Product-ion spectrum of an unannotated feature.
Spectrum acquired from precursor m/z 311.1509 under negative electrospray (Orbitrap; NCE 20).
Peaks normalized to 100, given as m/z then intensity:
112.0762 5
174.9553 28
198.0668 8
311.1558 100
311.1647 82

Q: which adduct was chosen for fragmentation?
[M-H]-
Fragmentation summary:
198.0668 C11H8N3O-; 112.0762 C6H10NO-
Seeing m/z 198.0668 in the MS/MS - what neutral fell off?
C6H11NO
Empirical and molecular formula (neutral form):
C17H20N4O2
Functional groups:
urea; benzene ring; morpholine; pyrrolidine; pyrazole
Structure, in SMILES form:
O=C(Nc1cccc(Cn2cccn2)c1)N1C2CCC1COC2
